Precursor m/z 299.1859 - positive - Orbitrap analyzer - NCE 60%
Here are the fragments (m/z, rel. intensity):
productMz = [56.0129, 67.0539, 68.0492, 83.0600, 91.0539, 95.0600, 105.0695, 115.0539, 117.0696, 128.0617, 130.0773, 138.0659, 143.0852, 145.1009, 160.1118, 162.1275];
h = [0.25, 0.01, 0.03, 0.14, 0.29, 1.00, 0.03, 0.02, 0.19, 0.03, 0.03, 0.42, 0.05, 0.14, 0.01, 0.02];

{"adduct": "[M+H]+", "neutral_mass": "298.1794", "fragments": "138.0659 C6H8N3O+; 117.0696 C9H9+; 95.0600 C5H7N2+; 91.0539 C7H7+; 56.0129 C2H2NO+", "formula": "C17H22N4O", "groups": "urea; benzene ring; pyrrolidine; pyrazole", "smiles": "Cn1nccc1CNC(=O)N1CCC(Cc2ccccc2)C1"}
